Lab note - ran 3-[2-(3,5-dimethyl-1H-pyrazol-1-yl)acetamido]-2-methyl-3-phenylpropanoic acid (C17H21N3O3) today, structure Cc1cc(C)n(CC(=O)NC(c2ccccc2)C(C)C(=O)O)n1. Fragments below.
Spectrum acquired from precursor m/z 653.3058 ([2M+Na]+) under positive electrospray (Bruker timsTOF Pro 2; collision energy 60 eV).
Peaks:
- major (above 30% of base peak): 177.064, 338.148 [C17H21N3NaO3+]
- moderate (5-30%): 176.081 [C7H11N3NaO+]
- minor (below 5%): 175.073
